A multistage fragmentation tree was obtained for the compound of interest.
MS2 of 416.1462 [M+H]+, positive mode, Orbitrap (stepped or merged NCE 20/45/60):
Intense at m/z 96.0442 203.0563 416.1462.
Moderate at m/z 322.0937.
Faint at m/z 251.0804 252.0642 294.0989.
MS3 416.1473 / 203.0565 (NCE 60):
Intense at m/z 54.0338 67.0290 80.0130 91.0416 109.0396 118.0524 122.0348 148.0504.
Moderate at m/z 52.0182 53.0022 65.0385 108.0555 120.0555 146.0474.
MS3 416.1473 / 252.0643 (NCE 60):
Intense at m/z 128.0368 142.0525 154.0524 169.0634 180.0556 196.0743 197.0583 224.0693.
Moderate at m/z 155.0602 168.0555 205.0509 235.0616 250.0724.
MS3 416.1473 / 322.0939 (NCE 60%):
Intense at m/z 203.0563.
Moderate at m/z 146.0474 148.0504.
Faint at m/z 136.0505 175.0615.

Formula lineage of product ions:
C21H18N7O3+, minus C12H11N3O gives C9H7N4O2+
C21H18N7O3+, minus C5H6N2 gives C16H12N5O3+
formula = C21H17N7O3
smiles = Cc1c(C(=O)Nc2cccc(C(=O)Nc3ccncc3)c2)cnn1-c1ccc(=O)[nH]n1
